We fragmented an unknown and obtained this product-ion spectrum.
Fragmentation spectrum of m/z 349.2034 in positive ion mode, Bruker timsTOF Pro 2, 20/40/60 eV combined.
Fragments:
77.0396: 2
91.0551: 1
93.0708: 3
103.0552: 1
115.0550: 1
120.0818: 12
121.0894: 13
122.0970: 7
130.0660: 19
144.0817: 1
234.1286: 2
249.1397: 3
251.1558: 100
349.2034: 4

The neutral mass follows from [M+H]+ as 349.2034 - 1.0073 = 348.1961 Da.
Even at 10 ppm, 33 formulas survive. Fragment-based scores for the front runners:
C21H24N4O +3.2 ppm, 100%
C11H22F2N10O +4.3 ppm, 87%
C14H21FN10 +7.6 ppm, 100%
Fragment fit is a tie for C21H24N4O and C14H21FN10. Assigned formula C21H24N4O (+3.2 ppm, RDBE 12).
Which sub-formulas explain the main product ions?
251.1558 C17H19N2+, loss of C4H6N2O
249.1397 C17H17N2+, loss of C4H8N2O
130.0660 C9H8N+, loss of C12H17N3O
122.0970 C8H12N+, loss of C13H13N3O
121.0894 C8H11N+, loss of C13H14N3O
120.0818 C8H10N+, loss of C13H15N3O
Structure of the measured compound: 2-[(4,6-dimethylpyridin-2-yl)methyl]-3-(5-ethyl-1,3,4-oxadiazol-2-yl)-1,2,3,4-tetrahydroisoquinoline, C21H24N4O, CCc1nnc(C2Cc3ccccc3CN2Cc2cc(C)cc(C)n2)o1.
